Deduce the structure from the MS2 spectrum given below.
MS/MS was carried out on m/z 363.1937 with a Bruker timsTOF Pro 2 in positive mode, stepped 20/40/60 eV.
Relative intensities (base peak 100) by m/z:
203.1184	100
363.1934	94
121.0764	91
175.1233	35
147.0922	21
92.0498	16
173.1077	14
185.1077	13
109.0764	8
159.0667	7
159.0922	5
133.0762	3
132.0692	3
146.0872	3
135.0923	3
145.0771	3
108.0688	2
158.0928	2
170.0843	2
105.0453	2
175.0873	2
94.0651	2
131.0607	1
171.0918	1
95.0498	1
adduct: [M+H]+
formula: C20H22N6O
smiles: C1CN(c2ccc(C)cn2)CCC1C(=O)Nc1ccc(-n2nccn2)cc1
